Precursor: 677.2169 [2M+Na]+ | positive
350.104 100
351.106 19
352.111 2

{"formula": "C15H21NO5S", "fragments": "350.104 C15H21NNaO5S+", "rdbe": "6", "instrument": "Bruker timsTOF Pro 2", "collision_energy": "20/40/60 eV combined", "ccs": "237.9"}
